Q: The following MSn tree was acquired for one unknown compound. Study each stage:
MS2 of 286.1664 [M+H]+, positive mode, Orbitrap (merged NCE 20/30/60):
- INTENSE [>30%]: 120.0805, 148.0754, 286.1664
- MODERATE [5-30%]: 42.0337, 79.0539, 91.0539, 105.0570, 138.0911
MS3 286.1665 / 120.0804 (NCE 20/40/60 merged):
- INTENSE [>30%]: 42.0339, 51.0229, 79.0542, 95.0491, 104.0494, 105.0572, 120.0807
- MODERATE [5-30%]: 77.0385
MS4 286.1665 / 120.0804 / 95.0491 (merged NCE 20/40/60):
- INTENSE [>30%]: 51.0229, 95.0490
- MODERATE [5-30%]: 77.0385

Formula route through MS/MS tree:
C15H20N5O+, minus C7H10N4O gives C8H10N+
{"formula": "C15H19N5O", "smiles": "C1CC1n1c(C)nnc1NC(=O)c1cccc(N(C)C)c1"}
